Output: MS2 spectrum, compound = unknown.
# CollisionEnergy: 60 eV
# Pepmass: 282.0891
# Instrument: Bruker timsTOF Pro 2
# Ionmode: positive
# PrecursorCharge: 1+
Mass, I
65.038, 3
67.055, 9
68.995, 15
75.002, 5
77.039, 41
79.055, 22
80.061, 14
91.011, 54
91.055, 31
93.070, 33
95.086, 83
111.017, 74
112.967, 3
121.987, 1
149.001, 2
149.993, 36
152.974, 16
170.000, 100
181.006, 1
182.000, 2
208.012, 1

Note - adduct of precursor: [M+H]+
Formula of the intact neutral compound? C10H14F3N3OS
Give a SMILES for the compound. CC1(CO)CCCC1Nc1nnc(C(F)(F)F)s1
